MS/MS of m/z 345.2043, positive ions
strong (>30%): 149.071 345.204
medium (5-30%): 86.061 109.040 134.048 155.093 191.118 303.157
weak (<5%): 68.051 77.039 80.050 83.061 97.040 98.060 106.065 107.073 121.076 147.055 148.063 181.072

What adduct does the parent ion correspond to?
[M+H]+
Monoisotopic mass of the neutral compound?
344.1961
Elemental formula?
C17H24N6O2
Which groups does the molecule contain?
alcohol; aniline nitrogen; urea; benzene ring; pyrrolidine
Best-matching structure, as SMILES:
CC(C)N(C)c1cccc(NC(=O)N2CC(O)C(n3ccnn3)C2)c1
Instrument:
Bruker timsTOF Pro 2
CE:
20/40/60 eV combined
CCS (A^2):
175.5
